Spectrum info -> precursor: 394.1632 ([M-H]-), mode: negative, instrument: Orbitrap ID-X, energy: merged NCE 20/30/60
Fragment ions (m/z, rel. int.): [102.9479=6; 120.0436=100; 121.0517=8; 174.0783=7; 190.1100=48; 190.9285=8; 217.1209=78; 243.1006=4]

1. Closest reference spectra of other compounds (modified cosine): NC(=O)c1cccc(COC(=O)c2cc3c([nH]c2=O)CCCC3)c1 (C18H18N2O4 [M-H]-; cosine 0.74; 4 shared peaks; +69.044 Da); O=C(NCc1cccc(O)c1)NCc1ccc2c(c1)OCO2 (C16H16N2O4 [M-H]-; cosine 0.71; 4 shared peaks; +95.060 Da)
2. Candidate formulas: C19H21N7O3 (-0.3 ppm), C19H26F5NS (-0.3 ppm), C18H25F4NO4 (-3.8 ppm), C19H24ClF2N5 (+4.2 ppm), C15H29ClF3NO5 (+4.7 ppm); 47 CHNOPSFCl formulas within 5 ppm
3. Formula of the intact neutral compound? C19H21N7O3
4. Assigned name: N-(2,3-DIHYDRO-1,4-BENZODIOXIN-6-YL)-4-{3-METHYL-[1,2,4]TRIAZOLO[4,3-B]PYRIDAZIN-7-YL}PIPERAZINE-1-CARBOXAMIDE
5. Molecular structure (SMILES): c12cc(N3CCN(C(=O)Nc4ccc5c(c4)OCCO5)CC3)cnn1c(C)nn2
